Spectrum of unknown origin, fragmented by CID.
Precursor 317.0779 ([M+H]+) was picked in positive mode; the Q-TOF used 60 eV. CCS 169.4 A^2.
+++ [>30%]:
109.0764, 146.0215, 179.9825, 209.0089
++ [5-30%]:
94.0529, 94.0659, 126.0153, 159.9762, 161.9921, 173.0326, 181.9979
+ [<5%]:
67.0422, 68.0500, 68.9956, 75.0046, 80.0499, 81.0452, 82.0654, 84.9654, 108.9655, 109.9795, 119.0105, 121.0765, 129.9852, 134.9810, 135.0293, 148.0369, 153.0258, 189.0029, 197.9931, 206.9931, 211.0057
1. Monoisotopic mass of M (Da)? 316.0703
2. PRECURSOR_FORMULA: C13H13ClF3N4+
3. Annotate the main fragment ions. 209.0089 C7H5ClF3N2+, 181.9979 C6H4ClF3N+, 179.9825 C6H2ClF3N+, 146.0215 C6H3F3N+, 109.0764 C6H9N2+
4. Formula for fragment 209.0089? C7H5ClF3N2+
5. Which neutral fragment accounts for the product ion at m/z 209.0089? C6H8N2
6. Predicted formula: C13H12ClF3N4
7. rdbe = 8
8. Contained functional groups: aniline nitrogen; pyridine; imidazole; trifluoromethyl; aryl chloride
9. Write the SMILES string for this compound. Cn1cnc2c1CCN(c1ncc(C(F)(F)F)cc1Cl)C2
